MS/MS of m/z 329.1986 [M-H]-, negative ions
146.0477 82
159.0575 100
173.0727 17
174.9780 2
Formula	C18H26N4O2
Rdbe	8
Smiles	CC1CCCN(C(=O)CCCc2ccc3[nH]c(=O)[nH]c3c2)C1CN
Name	5-{4-[2-(aminomethyl)-3-methylpiperidin-1-yl]-4-oxobutyl}-2,3-dihydro-1H-1,3-benzodiazol-2-one
Instrument	Bruker timsTOF Pro 2
Collision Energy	60 eV
Ccs	178.4
